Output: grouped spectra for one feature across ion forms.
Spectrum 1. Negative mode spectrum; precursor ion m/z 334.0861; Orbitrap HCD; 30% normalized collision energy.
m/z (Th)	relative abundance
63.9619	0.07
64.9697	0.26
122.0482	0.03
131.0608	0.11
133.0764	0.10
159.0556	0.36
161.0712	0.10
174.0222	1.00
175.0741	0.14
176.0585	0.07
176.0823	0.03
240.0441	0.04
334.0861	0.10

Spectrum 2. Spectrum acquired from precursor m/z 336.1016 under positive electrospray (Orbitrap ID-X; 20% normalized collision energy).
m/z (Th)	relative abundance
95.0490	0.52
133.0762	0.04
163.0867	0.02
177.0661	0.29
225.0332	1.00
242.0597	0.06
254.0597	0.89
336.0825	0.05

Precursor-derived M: 335.0934 from 334.0861 as [M-H]-; 335.0943 from 336.1016 as [M+H]+.
Empirical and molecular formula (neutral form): C15H17N3O4S
Major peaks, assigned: from the [M-H]- precursor, 174.0222 C6H8NO3S-; 161.0712 C9H9N2O-; 159.0556 C9H7N2O-; 131.0608 C8H7N2-; 64.9697 HO2S-
Q: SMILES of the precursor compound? Cc1ccc(CNS(=O)(=O)c2ccc(-c3n[nH]c(C)c3C)o2)o1
Molecule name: 5-(3,4-DIMETHYL-1H-PYRAZOL-5-YL)-N-[(5-METHYLFURAN-2-YL)METHYL]FURAN-2-SULFONAMIDE
